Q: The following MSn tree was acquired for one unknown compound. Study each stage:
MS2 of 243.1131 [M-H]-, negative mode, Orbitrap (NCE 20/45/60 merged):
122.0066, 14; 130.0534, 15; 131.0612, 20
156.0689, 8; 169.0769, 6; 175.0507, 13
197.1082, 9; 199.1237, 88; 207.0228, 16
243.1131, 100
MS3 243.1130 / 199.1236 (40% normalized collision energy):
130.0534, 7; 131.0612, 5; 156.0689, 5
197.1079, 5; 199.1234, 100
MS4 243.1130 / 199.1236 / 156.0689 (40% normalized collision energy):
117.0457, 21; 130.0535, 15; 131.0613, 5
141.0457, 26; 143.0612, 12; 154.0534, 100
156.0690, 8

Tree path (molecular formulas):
C14H15N2O2-, minus CO2 gives C13H15N2-, minus C3H7 gives C10H8N2-
1. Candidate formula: C14H16N2O2
2. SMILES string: O=C(O)C1CCCCC1c1nc2ccccc2[nH]1
